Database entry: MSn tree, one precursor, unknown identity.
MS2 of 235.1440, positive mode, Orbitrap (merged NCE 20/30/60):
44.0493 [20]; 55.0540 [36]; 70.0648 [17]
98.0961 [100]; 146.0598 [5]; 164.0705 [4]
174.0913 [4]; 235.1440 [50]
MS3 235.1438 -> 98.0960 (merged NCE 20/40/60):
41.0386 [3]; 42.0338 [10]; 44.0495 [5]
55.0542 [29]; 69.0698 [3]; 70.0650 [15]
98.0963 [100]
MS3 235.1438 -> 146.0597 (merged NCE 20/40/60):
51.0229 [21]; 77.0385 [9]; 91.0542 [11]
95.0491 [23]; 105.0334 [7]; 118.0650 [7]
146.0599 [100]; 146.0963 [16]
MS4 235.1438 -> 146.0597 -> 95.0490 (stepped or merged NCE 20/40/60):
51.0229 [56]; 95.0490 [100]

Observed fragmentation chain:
C13H19N2O2+ -(C7H7NO2)-> C6H12N+
C13H19N2O2+ -(C4H11NO)-> C9H8NO+ -(C3HN)-> C6H7O+
Adduct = [M+H]+
Formula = C13H18N2O2
Smiles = c1ccc(C(=O)O)c(NC2CCN(C)CC2)c1
